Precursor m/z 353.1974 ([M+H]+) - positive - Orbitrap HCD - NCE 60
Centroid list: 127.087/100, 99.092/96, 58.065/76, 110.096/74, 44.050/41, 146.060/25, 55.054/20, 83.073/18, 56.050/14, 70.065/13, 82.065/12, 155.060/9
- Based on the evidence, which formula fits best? C20H24N4O2
- Structure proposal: CN1CCC(N2CCC(NC(=O)c3nccc4ccccc34)CC2)C1=O
